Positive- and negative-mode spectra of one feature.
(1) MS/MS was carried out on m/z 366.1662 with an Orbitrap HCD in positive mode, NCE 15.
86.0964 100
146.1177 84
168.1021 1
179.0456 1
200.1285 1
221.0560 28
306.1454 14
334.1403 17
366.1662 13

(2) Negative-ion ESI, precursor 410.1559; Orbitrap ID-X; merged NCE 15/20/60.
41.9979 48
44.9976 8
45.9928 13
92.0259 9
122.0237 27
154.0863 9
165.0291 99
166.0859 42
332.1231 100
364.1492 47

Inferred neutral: 365.1589 from 366.1662 as [M+H]+, 365.1577 from 410.1559 as [M+HCOO]-
1. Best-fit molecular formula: C17H23N3O6
2. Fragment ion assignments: from the [M+HCOO]- precursor, 364.1492 C17H22N3O6-, 332.1231 C16H18N3O5-, 166.0859 C9H12NO2-, 165.0291 C7H5N2O3-, 41.9979 CNO-
3. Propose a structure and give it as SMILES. O=C(OC)C(CC(C)C)NC(=O)CCNC(=O)c1ccc([N+](=O)[O-])cc1
